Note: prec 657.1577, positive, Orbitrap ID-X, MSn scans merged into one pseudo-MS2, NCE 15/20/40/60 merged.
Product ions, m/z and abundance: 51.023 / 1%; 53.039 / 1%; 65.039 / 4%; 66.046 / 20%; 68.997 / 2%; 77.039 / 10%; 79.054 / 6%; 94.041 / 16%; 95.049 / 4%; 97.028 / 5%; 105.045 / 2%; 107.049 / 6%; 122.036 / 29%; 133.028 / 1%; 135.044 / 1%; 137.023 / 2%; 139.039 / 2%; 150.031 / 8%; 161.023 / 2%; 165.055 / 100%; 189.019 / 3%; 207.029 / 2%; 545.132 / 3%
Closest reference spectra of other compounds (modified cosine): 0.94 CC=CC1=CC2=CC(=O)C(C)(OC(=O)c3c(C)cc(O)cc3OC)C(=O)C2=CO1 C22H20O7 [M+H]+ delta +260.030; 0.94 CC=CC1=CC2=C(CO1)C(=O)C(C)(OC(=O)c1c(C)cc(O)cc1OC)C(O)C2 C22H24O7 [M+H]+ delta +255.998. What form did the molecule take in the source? [M+H]+. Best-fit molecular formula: C30H28N2O15. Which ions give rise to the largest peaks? 165.055 C9H9O3+; 122.036 C7H6O2+; 66.046 C5H6+. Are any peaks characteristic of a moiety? 77.039 = phenyl. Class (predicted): Nucleosides, nucleotides, and analogues / Pyrimidine nucleosides. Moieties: carboxylic acid; ester; phenol; methoxy; benzene ring; pyrimidine. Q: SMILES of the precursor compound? C=C(Oc1cc(C(=O)OCC2OC(n3ccc(=O)[nH]c3=O)C(OC(C)=O)C2OC(=O)c2c(C)cc(O)cc2OC)ccc1O)C(=O)O.
